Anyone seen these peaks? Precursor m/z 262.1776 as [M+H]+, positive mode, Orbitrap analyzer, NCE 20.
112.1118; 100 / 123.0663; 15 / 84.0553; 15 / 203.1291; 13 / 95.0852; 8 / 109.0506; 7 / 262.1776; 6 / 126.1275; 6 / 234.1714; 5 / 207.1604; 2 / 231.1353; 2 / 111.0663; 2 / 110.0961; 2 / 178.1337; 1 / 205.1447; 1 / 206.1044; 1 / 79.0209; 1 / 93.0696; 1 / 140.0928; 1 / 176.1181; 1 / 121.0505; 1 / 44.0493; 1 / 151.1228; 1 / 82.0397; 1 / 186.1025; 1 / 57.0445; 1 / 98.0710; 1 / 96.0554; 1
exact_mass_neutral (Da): 261.1702. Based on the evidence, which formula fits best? C12H19N7. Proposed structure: CNC1(CNc2nccn3nnnc23)CCCCC1.
